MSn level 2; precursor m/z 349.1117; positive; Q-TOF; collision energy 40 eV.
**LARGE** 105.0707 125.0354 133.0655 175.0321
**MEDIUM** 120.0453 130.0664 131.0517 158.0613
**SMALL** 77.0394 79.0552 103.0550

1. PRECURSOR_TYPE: [M+H]+
2. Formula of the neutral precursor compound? C16H14F2N4O3
3. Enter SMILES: Cn1nc(-c2nc(C3CCOc4ccccc43)no2)cc1OC(F)F
